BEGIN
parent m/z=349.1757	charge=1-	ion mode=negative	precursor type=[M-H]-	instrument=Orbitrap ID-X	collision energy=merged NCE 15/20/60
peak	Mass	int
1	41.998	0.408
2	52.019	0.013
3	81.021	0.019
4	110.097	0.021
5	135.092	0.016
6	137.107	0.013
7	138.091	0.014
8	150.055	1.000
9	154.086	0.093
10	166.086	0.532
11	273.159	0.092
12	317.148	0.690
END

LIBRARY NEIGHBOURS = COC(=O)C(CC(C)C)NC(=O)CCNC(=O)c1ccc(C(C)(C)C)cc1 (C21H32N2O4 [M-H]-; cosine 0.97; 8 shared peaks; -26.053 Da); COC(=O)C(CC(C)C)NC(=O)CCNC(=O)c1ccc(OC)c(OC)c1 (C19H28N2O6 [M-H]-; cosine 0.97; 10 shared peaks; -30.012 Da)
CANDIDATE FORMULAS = C11H23FN8O4 (+1.0 ppm), C18H26N2O5 (-3.4 ppm), C14H22N8O3 (+4.3 ppm); 21 CHNOPSFCl formulas within 5 ppm
FORMULA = C18H26N2O5
FRAGMENTS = 317.148 C17H21N2O4-, 166.086 C9H12NO2-, 154.086 C8H12NO2-, 150.055 C8H8NO2-, 41.998 CNO-
DIAGNOSTIC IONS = 41.998 = cyanate
RDBE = 7
GROUPS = ester; amide; methoxy; benzene ring
NAME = methyl N-)(3-methoxyphenyl)carbonyl(-beta-alanylleucinate
SMILES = COC(=O)C(CC(C)C)NC(=O)CCNC(=O)c1cccc(OC)c1
